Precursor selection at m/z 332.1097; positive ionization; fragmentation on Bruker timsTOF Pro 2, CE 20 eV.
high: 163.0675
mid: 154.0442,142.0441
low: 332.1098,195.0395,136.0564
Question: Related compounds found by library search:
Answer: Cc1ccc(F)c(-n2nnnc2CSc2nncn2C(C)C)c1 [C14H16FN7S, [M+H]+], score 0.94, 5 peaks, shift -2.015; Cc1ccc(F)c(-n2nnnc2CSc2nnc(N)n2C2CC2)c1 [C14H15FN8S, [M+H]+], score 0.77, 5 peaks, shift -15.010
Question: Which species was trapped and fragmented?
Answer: [M+H]+
Question: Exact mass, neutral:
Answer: 331.1015
Question: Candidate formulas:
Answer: C13H13N7O4 (-1.4 ppm), C14H14FN7S (+2.7 ppm), C9H21N3O8S (-7.6 ppm); 64 CHNOPSFCl formulas within 10 ppm
Question: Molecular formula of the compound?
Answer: C14H14FN7S
Question: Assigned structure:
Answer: Cc1ccc(F)c(-n2nnnc2CSc2nncn2C2CC2)c1
